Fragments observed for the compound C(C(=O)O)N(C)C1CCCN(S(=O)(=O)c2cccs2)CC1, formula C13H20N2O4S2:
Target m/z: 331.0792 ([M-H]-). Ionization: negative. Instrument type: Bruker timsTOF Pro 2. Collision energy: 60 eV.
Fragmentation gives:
82.995:100[C4H3S-] 128.013:3 146.958:15[C4H3O2S2-] 161.966:12
Collision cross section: 191.3
